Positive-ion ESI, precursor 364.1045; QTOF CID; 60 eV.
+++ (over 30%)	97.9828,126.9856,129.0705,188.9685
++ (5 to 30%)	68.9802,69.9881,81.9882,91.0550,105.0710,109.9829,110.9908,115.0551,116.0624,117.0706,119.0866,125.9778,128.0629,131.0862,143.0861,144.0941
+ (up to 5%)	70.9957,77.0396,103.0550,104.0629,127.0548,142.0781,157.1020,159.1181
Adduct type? [M+H]+. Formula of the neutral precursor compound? C18H21NO3S2. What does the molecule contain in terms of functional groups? amide, benzene ring, pyrrolidine, thiophene. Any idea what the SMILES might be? N1(C(=O)c2ccc(S(C)(=O)=O)s2)CCC(c2ccc(C)cc2C)C1. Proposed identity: 3-(2,4-dimethylphenyl)-1-(5-methanesulfonylthiophene-2-carbonyl)pyrrolidine.
